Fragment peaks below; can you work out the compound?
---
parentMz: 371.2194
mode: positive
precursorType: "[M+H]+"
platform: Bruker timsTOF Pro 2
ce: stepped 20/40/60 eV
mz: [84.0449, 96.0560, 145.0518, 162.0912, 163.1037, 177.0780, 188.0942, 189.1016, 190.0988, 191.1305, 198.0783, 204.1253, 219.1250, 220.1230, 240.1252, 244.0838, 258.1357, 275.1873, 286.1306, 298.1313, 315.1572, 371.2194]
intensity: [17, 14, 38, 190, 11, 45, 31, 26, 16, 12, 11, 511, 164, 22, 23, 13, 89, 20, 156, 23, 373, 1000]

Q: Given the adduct [M+H]+, what is the neutral mass? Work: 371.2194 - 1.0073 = 370.2121 Da.
With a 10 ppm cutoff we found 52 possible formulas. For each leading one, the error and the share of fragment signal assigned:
C10H28FN10O2P +0.8 ppm, 97%
C19H26N6O2 +1.1 ppm, 99%
C17H31N4O3P -3.4 ppm, 97%
C17H25F3N6 +7.7 ppm, 98%
Both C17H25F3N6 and C19H26N6O2 rationalize the MS/MS pattern to the same extent, and the correct formula is C19H26N6O2 (+1.1 ppm, RDBE 10).
Key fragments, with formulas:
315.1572 C15H19N6O2+, loss of butene (C4H8)
286.1306 C14H16N5O2+, loss of C5H11N
258.1357 C13H16N5O+, loss of C6H11NO
219.1250 C11H15N4O+, loss of C8H12N2O
204.1253 C10H14N5+, loss of C9H13NO2
188.0942 C9H10N5+, loss of C10H17NO2
145.0518 C7H5N4+, loss of C12H22N2O2
ID: CC(C)c1cc(NC(=O)C2CC(=O)N(C(C)(C)C)C2)n(-c2ncccn2)n1  FORMULA: C19H26N6O2
Caveat: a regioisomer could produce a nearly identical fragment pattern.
